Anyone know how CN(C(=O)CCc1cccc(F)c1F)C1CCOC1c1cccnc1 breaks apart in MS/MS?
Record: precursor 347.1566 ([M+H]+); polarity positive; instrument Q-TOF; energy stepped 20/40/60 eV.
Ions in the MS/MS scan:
+++ above 30% of base peak: 347.157 148.076. ++ 5-30%: 179.118 141.052 131.052 130.066. + below 5%: 161.108 149.108 133.053 121.066 120.081 103.055 80.050.
